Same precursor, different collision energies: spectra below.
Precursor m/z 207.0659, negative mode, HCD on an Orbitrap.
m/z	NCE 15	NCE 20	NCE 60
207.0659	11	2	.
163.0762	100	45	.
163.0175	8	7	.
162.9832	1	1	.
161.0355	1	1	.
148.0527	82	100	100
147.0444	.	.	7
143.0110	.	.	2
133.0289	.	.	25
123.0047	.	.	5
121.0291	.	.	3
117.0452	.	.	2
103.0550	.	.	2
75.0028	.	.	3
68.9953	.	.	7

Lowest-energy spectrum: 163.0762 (C10H11O2-) on top. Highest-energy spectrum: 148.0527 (C9H8O2-) on top.
Q: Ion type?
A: [M-H]-
Q: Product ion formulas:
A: 163.0762 C10H11O2-, 148.0527 C9H8O2-, 133.0289 C8H5O2-
Q: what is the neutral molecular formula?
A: C11H12O4
Q: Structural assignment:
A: COc1ccc2c(c1)CC(C(=O)O)CO2
